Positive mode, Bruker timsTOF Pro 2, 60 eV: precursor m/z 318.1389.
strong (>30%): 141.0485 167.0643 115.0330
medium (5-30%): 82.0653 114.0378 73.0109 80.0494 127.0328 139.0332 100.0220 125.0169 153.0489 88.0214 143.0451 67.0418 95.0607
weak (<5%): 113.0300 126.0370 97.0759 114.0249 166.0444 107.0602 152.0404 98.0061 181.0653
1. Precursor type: [M+H]+
2. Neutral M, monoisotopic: 317.1310
3. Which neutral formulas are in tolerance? C9H18F3N5O4 (+1.7 ppm), C15H19N5OS (+1.9 ppm), C12H17F6N3 (-3.3 ppm), C20H16FN3 (-3.8 ppm), C11H19N5O6 (-6.0 ppm); 40 CHNOPSFCl formulas within 10 ppm
4. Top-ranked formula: C15H19N5OS
5. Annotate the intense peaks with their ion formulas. 167.0643 C8H11N2S+, 141.0485 C6H9N2S+, 115.0330 C4H7N2S+
6. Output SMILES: Cc1csc(N2CCN(CC(=O)Nc3ccncc3)CC2)n1
